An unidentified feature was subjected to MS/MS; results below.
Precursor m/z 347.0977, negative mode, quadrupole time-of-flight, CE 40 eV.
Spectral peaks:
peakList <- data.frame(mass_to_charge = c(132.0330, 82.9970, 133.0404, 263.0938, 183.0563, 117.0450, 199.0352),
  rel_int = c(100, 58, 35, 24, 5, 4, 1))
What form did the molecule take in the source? [M-H]-. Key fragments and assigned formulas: 263.0938 C15H11N4O-, 133.0404 C7H5N2O-, 132.0330 C7H4N2O-, 117.0450 C7H5N2-, 82.9970 C4H3S-. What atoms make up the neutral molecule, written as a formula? C19H16N4OS. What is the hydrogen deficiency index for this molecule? 14. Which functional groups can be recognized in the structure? amide, aniline nitrogen, benzene ring, pyridine, thiophene, imidazole. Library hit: N-{2-[({imidazo[1,2-a]pyridin-2-yl}methyl)amino]phenyl}thiophene-2-carboxamide. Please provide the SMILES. O=C(Nc1ccccc1NCc1cn2ccccc2n1)c1cccs1.
